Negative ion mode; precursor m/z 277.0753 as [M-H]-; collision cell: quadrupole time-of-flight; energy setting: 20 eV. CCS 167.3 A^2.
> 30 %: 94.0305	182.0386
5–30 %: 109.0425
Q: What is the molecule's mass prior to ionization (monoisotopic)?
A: 278.0822
Q: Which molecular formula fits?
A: C14H15ClN2O2
Q: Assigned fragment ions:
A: 182.0386 C9H9ClNO-, 94.0305 C5H4NO-
Q: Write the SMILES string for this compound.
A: C#CCC(NC(=O)c1cc(C)c(C)cc1Cl)C(N)=O
